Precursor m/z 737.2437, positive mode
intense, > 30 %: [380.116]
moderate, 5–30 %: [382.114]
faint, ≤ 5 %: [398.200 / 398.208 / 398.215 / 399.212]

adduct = [2M+Na]+
formula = C17H19N5O2S
rdbe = 11
instrument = Bruker timsTOF Pro 2
collision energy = stepped 20/40/60 eV
ccs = 258.8
